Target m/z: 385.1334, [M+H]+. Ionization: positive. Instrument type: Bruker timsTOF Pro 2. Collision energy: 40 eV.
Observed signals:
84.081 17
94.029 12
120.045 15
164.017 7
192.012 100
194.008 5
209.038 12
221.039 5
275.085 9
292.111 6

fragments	292.111 C14H18N3O2S+; 275.085 C14H15N2O2S+; 209.038 C9H9N2O2S+; 192.012 C9H6NO2S+; 164.017 C8H6NOS+; 120.045 C7H6NO+; 94.029 C5H4NO+; 84.081 C5H10N+
diagnostic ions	84.081 = tetrahydropyridinium (piperidine type)
formula	C19H20N4O3S
rdbe	12
groups	amide; piperidine; furan; thiazole
smiles	C1(NC(=O)c2ccc[nH]2)CCN(C(=O)c2csc(-c3ccc(C)o3)n2)CC1
